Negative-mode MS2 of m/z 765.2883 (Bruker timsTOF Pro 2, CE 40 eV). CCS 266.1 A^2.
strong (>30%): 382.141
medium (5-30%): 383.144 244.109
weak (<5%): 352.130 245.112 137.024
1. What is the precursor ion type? [2M-H]-
2. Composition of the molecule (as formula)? C20H21N3O5
3. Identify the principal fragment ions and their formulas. 382.141 C20H20N3O5-; 352.130 C19H18N3O4-; 244.109 C13H14N3O2-; 137.024 C7H5O3-
4. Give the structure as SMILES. CC1C(=O)Nc2cc(C(=O)NCCOc3ccc4c(c3)OCO4)ccc2N1C
